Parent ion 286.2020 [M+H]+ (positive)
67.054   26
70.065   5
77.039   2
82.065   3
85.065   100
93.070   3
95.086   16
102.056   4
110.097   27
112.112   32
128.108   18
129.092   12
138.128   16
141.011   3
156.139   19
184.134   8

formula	C15H27NO4
smiles	CCC1(O)CCN(C(=O)C(C)OCC2CCCO2)CC1
name	1-(4-ethyl-4-hydroxypiperidin-1-yl)-2-[(oxolan-2-yl)methoxy]propan-1-one
instrument	Bruker timsTOF Pro 2
collision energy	40 eV
ccs	167.3
